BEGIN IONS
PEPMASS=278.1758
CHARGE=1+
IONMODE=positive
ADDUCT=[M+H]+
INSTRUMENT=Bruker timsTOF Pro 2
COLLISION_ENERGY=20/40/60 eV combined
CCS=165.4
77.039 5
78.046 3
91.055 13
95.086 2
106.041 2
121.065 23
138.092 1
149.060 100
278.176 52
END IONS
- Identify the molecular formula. C16H23NO3
- Proposed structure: COc1ccc(C(=O)N2CCC(CO)CC2C)c(C)c1
- Best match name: [(2S,4S)-1-(4-methoxy-2-methylbenzoyl)-2-methylpiperidin-4-yl]methanol
